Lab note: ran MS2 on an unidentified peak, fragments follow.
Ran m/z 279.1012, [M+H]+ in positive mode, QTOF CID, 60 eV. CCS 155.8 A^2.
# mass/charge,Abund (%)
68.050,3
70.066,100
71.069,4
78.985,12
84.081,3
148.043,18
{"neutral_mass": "278.0936", "precursor_ion": "C10H19N2O5S+", "fragments": "148.043 C5H10NO2S+, 84.081 C5H10N+, 78.985 CH3O2S+, 70.066 C4H8N+", "diagnostic_ions": "70.066 = pyrrolinium (proline/pyrrolidine immonium)", "formula": "C10H18N2O5S", "rdbe": "3", "groups": "carboxylic acid, amide, sulfonamide, pyrrolidine", "smiles": "CN(CCC(=O)O)C(=O)C1CCCN1S(C)(=O)=O"}
